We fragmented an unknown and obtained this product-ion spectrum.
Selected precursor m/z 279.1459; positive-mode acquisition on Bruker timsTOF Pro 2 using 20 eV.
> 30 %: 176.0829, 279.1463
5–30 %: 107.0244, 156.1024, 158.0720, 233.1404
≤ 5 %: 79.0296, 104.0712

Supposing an [M+H]+ ion, M works out to 279.1459 - 1.0073 = 278.1386 Da.
We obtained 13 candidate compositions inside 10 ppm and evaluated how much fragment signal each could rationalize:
C13H18N4O3 +2.6 ppm, 100%
C11H23N2O4P -3.3 ppm, 93%
C12H23ClN2O3 -3.9 ppm, 93%
Looks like C13H18N4O3 is the answer: fragments fit, +2.6 ppm, RDBE 7.
Taking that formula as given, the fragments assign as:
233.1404 C12H17N4O+, loss of formic acid (or H2O + CO) (CH2O2)
176.0829 C9H10N3O+, loss of C4H9NO2
158.0720 C9H8N3+, loss of C4H11NO3
156.1024 C8H14NO2+, loss of C5H5N3O
107.0244 C5H3N2O+, loss of C8H16N2O2
Our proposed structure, CCN(CC(=O)O)C1CC(NC(=O)c2cnccn2)C1, matches the formula C13H18N4O3.
